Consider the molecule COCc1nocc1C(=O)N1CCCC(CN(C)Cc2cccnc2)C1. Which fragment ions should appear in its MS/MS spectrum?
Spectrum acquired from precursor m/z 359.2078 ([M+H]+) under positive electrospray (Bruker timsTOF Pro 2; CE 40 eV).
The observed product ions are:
strong (>30%): 92.0498 [C6H6N+] 94.0654 [C6H8N+] 135.0921 [C8H11N2+] 138.0917 [C8H12NO+]
medium (5-30%): 96.0811 [C6H10N+] 140.0347 [C6H6NO3+] 175.1234 [C11H15N2+] 110.0240 [C5H4NO2+] 205.0978 [C11H13N2O2+] 110.0969 [C7H12N+] 108.0814 [C7H10N+] 235.1072 [C12H15N2O3+] 98.0966 [C6H12N+] 142.0504 [C6H8NO3+] 191.0822 [C10H11N2O2+] 82.0283 [C4H4NO+]
Collision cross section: 182.2
